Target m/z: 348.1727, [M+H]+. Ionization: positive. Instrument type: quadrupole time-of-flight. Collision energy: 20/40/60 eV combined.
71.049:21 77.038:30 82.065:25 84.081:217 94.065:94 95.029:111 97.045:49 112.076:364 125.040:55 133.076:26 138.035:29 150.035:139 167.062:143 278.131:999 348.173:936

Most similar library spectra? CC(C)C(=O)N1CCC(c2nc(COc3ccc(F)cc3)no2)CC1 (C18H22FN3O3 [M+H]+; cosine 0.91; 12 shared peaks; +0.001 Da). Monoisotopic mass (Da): 347.1645. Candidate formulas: C18H22FN3O3 (+2.6 ppm), C17H27ClFNO3 (-2.7 ppm), C14H21N9S (+3.9 ppm), C9H27FN7O2PS (-4.1 ppm), C18H25ClF3N (+7.7 ppm); 52 CHNOPSFCl formulas within 10 ppm. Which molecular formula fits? C18H22FN3O3. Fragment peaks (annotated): 278.131 C14H17FN3O2+, 112.076 C6H10NO+, 84.081 C5H10N+. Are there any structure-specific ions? 84.081 = tetrahydropyridinium (piperidine type), 77.038 = phenyl. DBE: 9. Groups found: amide; benzene ring; piperidine; aryl fluoride. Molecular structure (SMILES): CC(C)C(=O)N1CCC(c2nc(COc3cccc(F)c3)no2)CC1. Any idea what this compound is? 1-(4-{3-[(3-fluorophenoxy)methyl]-1,2,4-oxadiazol-5-yl}piperidin-1-yl)-2-methylpropan-1-one.
